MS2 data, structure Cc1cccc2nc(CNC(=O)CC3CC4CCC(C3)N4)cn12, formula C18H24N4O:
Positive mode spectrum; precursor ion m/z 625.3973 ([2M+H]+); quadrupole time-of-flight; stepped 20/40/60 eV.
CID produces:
145.075/10.6 "C9H9N2+", 146.073/14.0, 162.106/9.6, 295.192/17.2 "C18H23N4+", 313.203/100.0 "C18H25N4O+"
CCS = 235.1
